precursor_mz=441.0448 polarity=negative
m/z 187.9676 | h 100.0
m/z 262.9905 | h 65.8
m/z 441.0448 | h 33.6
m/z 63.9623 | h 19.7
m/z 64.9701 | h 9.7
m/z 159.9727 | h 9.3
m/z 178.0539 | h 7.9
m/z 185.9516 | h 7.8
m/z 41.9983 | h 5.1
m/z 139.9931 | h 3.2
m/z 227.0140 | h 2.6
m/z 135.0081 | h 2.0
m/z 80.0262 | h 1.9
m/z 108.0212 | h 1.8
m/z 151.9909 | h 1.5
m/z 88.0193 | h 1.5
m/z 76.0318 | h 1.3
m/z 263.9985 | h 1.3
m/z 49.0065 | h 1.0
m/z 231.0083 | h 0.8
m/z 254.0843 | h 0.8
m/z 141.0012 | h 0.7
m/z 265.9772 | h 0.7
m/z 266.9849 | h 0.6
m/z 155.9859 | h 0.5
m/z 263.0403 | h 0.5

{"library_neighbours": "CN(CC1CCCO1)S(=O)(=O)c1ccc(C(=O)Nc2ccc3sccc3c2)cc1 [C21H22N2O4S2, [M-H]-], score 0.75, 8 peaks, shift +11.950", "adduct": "[M-H]-", "neutral_mass": "442.0521", "candidate_formulas": "C19H20Cl2N2O4S (0.0 ppm), C21H14O11 (-3.5 ppm), C16H16F5N2O3PS (-4.2 ppm); 185 CHNOPSFCl formulas within 5 ppm", "formula": "C19H20Cl2N2O4S", "groups": "amide, sulfonamide, benzene ring, morpholine, aryl chloride", "smiles": "CC1CN(S(=O)(=O)c2ccc(C(=O)Nc3cc(Cl)cc(Cl)c3)cc2)CC(C)O1", "instrument": "Orbitrap ID-X, MSn scans merged into one pseudo-MS2", "collision_energy": "NCE 20/40/60 merged"}
